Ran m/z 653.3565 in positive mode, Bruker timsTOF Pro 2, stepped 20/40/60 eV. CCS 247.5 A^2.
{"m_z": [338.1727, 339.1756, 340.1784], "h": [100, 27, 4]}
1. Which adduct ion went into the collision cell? [2M+Na]+
2. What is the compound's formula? C19H25NO3
